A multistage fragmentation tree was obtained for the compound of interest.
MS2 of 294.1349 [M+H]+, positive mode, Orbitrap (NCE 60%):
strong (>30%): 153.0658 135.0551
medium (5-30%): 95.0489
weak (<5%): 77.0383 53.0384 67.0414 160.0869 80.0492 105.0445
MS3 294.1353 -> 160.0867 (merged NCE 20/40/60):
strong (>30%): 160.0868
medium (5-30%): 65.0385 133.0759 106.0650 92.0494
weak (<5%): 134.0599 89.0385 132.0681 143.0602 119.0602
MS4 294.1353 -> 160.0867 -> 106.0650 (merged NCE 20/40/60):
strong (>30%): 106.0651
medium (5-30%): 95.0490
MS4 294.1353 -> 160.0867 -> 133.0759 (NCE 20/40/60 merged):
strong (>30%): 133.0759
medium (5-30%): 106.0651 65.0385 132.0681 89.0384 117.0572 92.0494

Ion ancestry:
C16H16N5O+ -(C7H6N2O)-> C9H10N3+ -(C2H2N2)-> C7H8N+
C16H16N5O+ -(C7H6N2O)-> C9H10N3+ -(CHN)-> C8H9N2+
Formula: C16H15N5O
Smiles: O=C(Nc1cccc(-c2ccn[nH]2)c1)c1n[nH]c2c1CCC2
